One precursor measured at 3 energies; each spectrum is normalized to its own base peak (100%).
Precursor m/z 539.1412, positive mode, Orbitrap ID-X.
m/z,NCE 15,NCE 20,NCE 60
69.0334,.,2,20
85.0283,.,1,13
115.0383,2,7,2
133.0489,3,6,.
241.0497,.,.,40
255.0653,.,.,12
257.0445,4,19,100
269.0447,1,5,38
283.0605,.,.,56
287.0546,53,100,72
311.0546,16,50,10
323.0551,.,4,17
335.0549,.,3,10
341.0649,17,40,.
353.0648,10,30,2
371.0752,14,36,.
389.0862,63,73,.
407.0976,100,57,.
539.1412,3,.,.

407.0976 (C19H19O10+) is most intense at low collision energy but is overtaken by 257.0445 (C14H9O5+) at high collision energy.
{"adduct": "[M+H]+", "formula": "C24H26O14", "np_class": "Shikimates and Phenylpropanoids / Xanthones / Plant xanthones", "smiles": "Oc1cc2oc3ccc(O)cc3c(=O)c2c(O)c1C1OC(CO)C(O)C(O)C1OC1OCC(O)(CO)C1O", "name": "Sibiricaxanthone B", "main_genus": "Polygala"}
